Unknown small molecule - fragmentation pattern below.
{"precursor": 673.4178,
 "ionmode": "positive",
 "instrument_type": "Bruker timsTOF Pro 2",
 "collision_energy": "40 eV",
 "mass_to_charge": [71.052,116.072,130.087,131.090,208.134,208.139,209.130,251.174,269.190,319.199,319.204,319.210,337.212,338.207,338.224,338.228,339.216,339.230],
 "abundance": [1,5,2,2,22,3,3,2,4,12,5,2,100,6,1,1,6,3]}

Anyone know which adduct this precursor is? [2M+H]+. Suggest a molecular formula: C18H28N2O4. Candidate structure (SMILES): O=C(NC1CCC2(CC1)CN(C(=O)C1CC1)CCO2)C1CCCO1.
